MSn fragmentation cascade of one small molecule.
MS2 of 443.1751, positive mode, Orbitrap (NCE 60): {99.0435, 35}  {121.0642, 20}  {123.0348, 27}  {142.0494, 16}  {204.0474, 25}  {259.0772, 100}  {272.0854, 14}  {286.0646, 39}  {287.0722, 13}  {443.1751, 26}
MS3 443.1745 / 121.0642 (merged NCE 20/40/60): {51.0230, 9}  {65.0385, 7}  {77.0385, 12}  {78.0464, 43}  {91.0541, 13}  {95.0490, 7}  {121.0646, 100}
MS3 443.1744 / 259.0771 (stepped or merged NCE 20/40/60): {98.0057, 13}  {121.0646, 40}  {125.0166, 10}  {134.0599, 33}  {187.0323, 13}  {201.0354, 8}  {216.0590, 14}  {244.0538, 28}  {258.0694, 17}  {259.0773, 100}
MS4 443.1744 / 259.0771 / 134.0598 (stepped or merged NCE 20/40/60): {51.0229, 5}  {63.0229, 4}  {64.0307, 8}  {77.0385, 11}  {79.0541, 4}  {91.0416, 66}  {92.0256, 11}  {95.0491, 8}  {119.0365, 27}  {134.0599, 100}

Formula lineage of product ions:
C22H27N4O4S+, minus C9H14NO3 gives C13H13N3OS+, minus C5H5N2S gives C8H8NO+
1. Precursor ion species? [M+H]+
2. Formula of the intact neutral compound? C22H26N4O4S
3. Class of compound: Organoheterocyclic compounds > Azoles
4. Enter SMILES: COc1ccc(-n2c(N(C)C)nc3cc(C(=O)N4CCC5(CC4)OCCO5)sc32)cc1
